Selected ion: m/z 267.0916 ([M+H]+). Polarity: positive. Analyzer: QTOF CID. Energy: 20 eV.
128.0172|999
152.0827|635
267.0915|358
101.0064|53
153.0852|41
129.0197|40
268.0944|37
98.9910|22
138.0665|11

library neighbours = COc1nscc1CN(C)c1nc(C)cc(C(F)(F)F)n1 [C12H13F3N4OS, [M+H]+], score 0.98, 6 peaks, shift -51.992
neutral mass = 266.0837
formula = C11H14N4O2S
fragments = 152.0827 C7H10N3O+, 128.0172 C5H6NOS+
smiles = n1c(CO)ccnc1N(C)Cc1csnc1OC
